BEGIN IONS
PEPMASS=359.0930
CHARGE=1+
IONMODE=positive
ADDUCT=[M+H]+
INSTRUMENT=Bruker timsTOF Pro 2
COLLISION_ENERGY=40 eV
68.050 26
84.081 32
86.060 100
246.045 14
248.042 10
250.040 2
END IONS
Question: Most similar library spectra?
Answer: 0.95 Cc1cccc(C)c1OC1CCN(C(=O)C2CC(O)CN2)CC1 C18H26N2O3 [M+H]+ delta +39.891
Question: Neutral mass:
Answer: 358.0851
Question: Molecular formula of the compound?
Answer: C16H20Cl2N2O3
Question: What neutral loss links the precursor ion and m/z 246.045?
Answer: C5H7NO2
Question: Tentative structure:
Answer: O=C(C1CC(O)CN1)N1CCCC(Oc2ccc(Cl)c(Cl)c2)C1
Question: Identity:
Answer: 5-[3-(3,4-dichlorophenoxy)piperidine-1-carbonyl]pyrrolidin-3-ol
